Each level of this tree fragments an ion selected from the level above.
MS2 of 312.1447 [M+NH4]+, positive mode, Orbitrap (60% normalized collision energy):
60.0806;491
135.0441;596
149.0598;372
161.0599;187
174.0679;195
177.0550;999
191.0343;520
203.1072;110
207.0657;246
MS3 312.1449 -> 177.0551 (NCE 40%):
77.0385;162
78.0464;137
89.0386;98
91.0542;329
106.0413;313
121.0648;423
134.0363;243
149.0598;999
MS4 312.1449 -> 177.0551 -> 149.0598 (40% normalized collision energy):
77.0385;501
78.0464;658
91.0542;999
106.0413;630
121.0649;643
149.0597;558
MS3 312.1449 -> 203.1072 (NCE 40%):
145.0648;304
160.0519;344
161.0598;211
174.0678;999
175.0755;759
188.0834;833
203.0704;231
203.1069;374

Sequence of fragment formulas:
C15H22NO6+ -(C5H13NO3)-> C10H9O3+ -(CO)-> C9H9O2+
C15H22NO6+ -(C2H7NO4)-> C13H15O2+
Formula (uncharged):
C15H18O6
Compound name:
3-(2,4-dihydroxypentyl)-8-hydroxy-6-methoxyisochromen-1-one
Proposed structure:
Oc1cc(OC)cc2cc(CC(O)CC(C)O)oc(=O)c12
